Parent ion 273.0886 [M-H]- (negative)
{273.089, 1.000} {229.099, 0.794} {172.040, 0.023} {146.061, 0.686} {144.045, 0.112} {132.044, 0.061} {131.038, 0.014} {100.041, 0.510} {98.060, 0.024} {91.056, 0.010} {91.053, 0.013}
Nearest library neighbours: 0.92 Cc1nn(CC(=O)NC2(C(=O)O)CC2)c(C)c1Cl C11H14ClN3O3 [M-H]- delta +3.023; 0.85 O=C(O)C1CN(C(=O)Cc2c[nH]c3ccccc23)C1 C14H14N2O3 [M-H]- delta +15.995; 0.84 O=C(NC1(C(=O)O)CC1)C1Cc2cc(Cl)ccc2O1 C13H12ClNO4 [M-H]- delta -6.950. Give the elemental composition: C14H14N2O4. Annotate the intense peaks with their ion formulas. 229.099 C13H13N2O2-; 146.061 C9H8NO-; 144.045 C9H6NO-; 132.044 C8H6NO-; 100.041 C4H6NO2-. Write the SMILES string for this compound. O=C(CN1Cc2ccccc2C1=O)NC1(C(=O)O)CC1. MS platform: Bruker timsTOF Pro 2. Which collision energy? 20 eV. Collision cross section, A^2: 168.0.
